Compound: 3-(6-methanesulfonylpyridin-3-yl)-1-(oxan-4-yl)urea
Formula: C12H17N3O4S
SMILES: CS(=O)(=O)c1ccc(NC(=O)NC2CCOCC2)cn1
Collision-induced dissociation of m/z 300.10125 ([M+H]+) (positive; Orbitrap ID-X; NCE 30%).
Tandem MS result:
67.05422 | 4 C5H7+ / 85.06479 | 9 C5H9O+ / 102.09137 | 15 C5H12NO+ / 110.04752 | 5 C5H6N2O+ / 173.03812 | 57 C6H9N2O2S+ / 199.01735 | 100 C7H7N2O3S+ / 216.04411 | 6 C7H10N3O3S+ / 300.10168 | 6 C12H18N3O4S+
